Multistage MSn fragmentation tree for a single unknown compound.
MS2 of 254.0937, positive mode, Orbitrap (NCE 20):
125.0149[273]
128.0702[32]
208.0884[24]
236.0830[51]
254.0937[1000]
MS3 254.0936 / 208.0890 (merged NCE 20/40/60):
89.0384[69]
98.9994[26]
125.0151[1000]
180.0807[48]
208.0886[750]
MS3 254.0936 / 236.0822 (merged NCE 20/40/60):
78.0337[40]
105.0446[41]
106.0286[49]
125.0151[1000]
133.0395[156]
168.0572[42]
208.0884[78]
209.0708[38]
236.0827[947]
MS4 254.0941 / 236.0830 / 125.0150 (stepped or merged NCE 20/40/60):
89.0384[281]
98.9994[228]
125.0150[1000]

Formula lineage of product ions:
C13H17ClNO2+, minus CH2O2 gives C12H15ClN+
C13H17ClNO2+, minus H2O gives C13H15ClNO+, minus C6H9NO gives C7H6Cl+
Determine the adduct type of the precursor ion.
[M+H]+
Proposed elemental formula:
C13H16ClNO2
Identify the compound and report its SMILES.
O=C(O)C1CCCN(Cc2ccccc2Cl)C1
